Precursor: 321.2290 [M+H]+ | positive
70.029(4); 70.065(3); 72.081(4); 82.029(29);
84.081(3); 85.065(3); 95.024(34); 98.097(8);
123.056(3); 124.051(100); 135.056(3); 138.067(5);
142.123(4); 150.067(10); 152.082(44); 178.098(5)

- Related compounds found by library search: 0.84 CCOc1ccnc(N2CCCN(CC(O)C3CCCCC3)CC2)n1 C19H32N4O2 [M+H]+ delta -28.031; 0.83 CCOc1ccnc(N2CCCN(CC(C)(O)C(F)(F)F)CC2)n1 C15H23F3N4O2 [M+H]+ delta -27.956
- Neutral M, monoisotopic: 320.2212
- Identify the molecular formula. C17H28N4O2
- What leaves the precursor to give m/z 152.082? C10H19NO
- Top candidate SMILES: CC(C)Oc1ccnc(N2CCCN(CC3CCCO3)CC2)n1
- Which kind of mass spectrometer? Bruker timsTOF Pro 2
- Which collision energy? 60 eV
- Collision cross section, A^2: 175.7
